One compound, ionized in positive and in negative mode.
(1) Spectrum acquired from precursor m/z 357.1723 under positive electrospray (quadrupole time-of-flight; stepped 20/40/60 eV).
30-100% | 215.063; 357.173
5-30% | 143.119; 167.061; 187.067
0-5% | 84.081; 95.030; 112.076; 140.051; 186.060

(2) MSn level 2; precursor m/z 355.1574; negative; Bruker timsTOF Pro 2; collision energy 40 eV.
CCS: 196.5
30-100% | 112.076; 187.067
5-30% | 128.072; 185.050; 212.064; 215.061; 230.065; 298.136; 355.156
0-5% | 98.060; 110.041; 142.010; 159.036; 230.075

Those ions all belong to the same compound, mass 356.1650 from 357.1723 as [M+H]+, 356.1647 from 355.1574 as [M-H]-.
formula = C19H21FN4O2
fragments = from the [M-H]- precursor, 298.136 C17H17FN3O-; 212.064 C12H7FN3-; 187.067 C11H8FN2-; 185.050 C11H6FN2-; 112.076 C6H10NO-
smiles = CNC(=O)C1(C)CCN(C(=O)c2cccnc2Nc2cccc(F)c2)C1
name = 1-{2-[(3-fluorophenyl)amino]pyridine-3-carbonyl}-N,3-dimethylpyrrolidine-3-carboxamide
